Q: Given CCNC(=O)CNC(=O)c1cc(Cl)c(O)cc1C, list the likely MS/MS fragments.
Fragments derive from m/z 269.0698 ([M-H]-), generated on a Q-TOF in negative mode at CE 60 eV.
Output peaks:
166.0069[100] = C8H5ClNO-;140.0031[77] = C7H5ClO-;141.0102[38];101.0726[33] = C4H9N2O-;130.0306[25] = C8H4NO-;105.0353[10] = C7H5O-;99.0559[7] = C4H7N2O-;196.0161[5] = C9H7ClNO2-;73.0405[4] = C2H5N2O-;147.0335[3];151.9903[3] = C7H3ClNO-;162.0595[3];134.0621[2] = C8H8NO-;116.0473[2];161.0458[2]
Collision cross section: 164.3
